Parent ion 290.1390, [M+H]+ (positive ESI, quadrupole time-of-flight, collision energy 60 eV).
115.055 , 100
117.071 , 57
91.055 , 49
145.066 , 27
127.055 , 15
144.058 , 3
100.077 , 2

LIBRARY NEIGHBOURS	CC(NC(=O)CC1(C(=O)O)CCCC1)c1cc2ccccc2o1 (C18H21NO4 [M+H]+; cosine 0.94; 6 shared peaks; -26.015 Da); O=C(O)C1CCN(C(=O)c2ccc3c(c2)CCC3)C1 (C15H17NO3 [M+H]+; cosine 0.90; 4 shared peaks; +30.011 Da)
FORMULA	C16H19NO4
SMILES	CC(c1cc2ccccc2o1)N(C)C(=O)CCCC(=O)O
